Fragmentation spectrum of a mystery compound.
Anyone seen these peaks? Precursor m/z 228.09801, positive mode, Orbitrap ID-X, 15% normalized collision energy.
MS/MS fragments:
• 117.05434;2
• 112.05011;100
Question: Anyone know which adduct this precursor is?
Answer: [M+H]+
Question: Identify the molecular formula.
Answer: C9H13N3O4
Question: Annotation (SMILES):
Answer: Nc1ccn(C2CC(O)C(CO)O2)c(=O)n1
